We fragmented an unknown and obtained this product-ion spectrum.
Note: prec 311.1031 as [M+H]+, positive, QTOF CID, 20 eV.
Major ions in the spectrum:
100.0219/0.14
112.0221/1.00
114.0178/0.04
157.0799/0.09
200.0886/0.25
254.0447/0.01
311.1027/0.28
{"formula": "C15H16F2N2OS", "smiles": "c1(F)cc(CC(=O)N(CC)CCc2nccs2)ccc1F"}
